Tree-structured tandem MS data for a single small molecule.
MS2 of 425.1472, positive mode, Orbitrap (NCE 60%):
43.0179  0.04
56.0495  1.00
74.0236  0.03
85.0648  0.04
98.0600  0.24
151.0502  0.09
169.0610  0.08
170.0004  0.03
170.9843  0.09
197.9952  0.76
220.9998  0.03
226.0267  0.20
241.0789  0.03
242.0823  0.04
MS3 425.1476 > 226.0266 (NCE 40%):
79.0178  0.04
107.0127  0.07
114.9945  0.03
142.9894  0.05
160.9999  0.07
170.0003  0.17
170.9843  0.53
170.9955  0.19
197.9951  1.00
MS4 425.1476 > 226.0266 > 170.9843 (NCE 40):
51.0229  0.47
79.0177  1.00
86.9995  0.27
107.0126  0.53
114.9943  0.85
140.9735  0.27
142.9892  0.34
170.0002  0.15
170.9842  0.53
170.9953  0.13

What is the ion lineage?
C20H26ClN2O6+ -(C10H17NO3)-> C10H9ClNO3+ -(C3H5N)-> C7H4ClO3+
Q: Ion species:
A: [M+H]+
Q: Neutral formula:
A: C20H25ClN2O6
Q: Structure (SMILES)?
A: CCOc1cc(C2NC(=O)N(C)C(C)=C2C(=O)OCC2CCCO2)cc(Cl)c1O
